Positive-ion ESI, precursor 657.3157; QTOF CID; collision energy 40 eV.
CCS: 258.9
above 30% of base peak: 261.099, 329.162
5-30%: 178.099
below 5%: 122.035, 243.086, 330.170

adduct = [2M+H]+
formula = C17H20N4O3
precursor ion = C34H41N8O6+
smiles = CC(C1CC1)n1cc(NC(=O)NCc2ccc(C(=O)O)cc2)cn1
